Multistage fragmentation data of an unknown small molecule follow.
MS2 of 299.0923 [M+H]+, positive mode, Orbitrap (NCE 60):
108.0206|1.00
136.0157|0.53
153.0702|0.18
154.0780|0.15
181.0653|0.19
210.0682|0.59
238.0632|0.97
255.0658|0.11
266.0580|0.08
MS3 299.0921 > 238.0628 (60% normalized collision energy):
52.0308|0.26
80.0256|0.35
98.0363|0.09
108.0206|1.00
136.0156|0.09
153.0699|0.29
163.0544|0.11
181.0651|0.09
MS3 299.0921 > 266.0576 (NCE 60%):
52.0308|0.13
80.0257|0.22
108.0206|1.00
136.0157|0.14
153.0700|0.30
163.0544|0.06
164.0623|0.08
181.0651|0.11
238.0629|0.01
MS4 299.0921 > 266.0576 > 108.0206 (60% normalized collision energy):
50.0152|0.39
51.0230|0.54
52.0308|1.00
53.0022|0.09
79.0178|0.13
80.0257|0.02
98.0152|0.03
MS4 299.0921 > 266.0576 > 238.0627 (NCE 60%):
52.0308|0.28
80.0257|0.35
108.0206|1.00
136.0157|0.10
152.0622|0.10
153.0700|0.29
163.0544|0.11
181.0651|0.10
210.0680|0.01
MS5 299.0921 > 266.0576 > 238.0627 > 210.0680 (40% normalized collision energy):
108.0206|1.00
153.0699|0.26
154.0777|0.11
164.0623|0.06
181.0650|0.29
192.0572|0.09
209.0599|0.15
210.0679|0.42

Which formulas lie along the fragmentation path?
C17H15O5+ -(C2H5O2)-> C15H10O3+
C17H15O5+ -(CH5O)-> C16H10O4+ -(CO)-> C15H10O3+ -(CO)-> C14H10O2+
Question: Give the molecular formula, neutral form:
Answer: C17H14O5
Question: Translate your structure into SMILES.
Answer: COc1cc2oc(-c3ccccc3)cc(=O)c2c(O)c1OC
Question: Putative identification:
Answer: Mosloflavone
